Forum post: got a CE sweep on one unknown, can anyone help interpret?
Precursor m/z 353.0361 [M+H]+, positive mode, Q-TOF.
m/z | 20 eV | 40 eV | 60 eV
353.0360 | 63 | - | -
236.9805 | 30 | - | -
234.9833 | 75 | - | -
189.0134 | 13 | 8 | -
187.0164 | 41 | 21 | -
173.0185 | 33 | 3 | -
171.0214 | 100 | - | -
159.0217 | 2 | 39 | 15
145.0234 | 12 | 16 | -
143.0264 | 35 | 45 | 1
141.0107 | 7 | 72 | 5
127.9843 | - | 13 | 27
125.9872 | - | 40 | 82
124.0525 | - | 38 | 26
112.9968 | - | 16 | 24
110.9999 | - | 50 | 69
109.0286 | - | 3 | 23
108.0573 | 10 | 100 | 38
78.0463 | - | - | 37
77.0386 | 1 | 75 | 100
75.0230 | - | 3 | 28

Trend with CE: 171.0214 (C8H8ClO2+) dominant early, 77.0386 (C6H5+) dominant late.
Q: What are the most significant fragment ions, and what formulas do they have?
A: 234.9833 C8H8ClO4S+, 171.0214 C8H8ClO2+, 143.0264 C7H8ClO+, 141.0107 C7H6ClO+, 110.9999 C6H4Cl+, 77.0386 C6H5+
Q: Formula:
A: C15H13ClN2O4S
Q: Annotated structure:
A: COc1cc(S(=O)(=O)n2cnc3ccccc32)c(OC)cc1Cl
